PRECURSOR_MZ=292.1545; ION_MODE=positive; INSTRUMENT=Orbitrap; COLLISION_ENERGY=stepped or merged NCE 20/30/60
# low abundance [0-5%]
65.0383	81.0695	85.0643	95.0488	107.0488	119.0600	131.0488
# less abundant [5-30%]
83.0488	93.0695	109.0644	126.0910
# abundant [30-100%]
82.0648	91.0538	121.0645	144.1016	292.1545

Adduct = [M+H]+
Precursor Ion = C16H22NO4+
Formula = C16H21NO4
Smiles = COc1ccccc1CC(=O)N1CCC(CC(=O)O)CC1
